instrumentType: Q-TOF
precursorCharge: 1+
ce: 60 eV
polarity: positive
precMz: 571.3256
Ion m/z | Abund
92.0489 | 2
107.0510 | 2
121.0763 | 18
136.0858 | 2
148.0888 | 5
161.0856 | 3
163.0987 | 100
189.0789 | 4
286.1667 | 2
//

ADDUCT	[2M+H]+
FORMULA	C15H19N5O
FRAGMENTS	189.0789 C9H9N4O+; 163.0987 C8H11N4+; 148.0888 C8H10N3+; 121.0763 C7H9N2+
SMILES	CN(C)c1ccc(-c2noc(C3CC(N)C4CC34)n2)nc1
